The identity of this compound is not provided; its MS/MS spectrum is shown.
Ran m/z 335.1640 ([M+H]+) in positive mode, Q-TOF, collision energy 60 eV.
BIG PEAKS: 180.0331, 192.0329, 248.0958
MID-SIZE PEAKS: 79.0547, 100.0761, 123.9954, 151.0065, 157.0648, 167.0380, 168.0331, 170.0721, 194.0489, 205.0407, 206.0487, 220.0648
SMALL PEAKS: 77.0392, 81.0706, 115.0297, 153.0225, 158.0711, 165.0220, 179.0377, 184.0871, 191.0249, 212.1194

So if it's [M+H]+, the molecule itself is 335.1640 - 1.0073 = 334.1567 Da.
45 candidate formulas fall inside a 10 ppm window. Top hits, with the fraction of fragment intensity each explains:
C17H23ClN4O +2.0 ppm, 100%
C16H23N4O2P +2.6 ppm, 100%
C15H19FN6O2 +4.1 ppm, 100%
C16H23N4O2P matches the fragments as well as C17H23ClN4O; still, the formula is C17H23ClN4O (+2.0 ppm, RDBE 8).
Going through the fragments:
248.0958 C13H15ClN3+, loss of morpholine (C4H9NO)
206.0487 C10H9ClN3+, loss of C7H15NO
192.0329 C9H7ClN3+, loss of C8H17NO
180.0331 C8H7ClN3+, loss of C9H17NO
151.0065 C7H4ClN2+, loss of C10H20N2O
Result: 5-chloro-2-methyl-6-{2-[(morpholin-4-yl)methyl]piperidin-1-yl}pyridine-3-carbonitrile | C17H23ClN4O | Cc1nc(N2CCCCC2CN2CCOCC2)c(Cl)cc1C#N
